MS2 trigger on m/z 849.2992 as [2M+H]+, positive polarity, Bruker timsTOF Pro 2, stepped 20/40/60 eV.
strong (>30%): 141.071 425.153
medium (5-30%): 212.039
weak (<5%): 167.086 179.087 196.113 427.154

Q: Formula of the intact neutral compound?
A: C23H24N2O4S
Q: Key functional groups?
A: amide; sulfonamide; benzene ring
Q: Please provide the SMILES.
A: CCNS(=O)(=O)c1cccc(C(=O)N2CC(OCc3cccc4ccccc34)C2)c1
